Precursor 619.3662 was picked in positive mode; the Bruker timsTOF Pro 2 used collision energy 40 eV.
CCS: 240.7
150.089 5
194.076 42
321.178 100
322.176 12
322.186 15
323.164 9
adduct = [2M+Na]+
formula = C15H26N2O4
fragments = 321.178 C15H26N2NaO4+; 150.089 C7H13NNaO+
smiles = C1CN(C(=O)CN2CCC(C)CC2)C(COC)(C(=O)O)C1
